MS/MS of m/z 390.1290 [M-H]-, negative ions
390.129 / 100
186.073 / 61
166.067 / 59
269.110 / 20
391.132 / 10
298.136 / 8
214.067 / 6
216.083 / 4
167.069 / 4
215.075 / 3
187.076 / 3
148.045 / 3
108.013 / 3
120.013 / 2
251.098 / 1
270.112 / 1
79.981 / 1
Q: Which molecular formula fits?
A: C19H22FN3O3S
Q: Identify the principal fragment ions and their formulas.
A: 298.136 C17H17FN3O-, 269.110 C16H14FN2O-, 214.067 C13H9FNO-, 186.073 C12H9FN-, 166.067 C12H8N-
Q: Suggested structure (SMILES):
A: C1CC1c1cc(C(=O)NCC2CN(S(=O)(=O)CC)C2)c2cc(F)ccc2n1
Q: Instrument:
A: Bruker timsTOF Pro 2
Q: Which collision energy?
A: stepped 20/40/60 eV
Q: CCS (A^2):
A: 200.8
